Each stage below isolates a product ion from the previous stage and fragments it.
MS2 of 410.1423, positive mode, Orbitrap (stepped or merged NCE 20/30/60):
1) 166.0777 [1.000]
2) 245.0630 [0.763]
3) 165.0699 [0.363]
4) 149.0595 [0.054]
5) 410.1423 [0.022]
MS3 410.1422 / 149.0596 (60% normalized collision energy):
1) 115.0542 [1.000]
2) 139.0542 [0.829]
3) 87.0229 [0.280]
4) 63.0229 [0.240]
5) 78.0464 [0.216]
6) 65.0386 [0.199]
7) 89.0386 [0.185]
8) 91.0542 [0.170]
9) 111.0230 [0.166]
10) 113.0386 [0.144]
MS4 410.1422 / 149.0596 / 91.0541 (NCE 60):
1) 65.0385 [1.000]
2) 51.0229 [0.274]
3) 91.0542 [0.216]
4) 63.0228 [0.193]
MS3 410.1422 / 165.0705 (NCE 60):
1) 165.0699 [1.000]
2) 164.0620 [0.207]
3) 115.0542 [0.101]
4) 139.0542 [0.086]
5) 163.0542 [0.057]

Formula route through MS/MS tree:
C23H24NO4S+, minus C14H15NO2S gives C9H9O2+, minus C2H2O2 gives C7H7+
C23H24NO4S+, minus C10H15NO4S gives C13H9+
1. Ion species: [M+H]+
2. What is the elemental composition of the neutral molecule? C23H23NO4S
3. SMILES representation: COc1ccc(C)cc1C(=O)NC(c1ccccc1)c1cccc(S(C)(=O)=O)c1
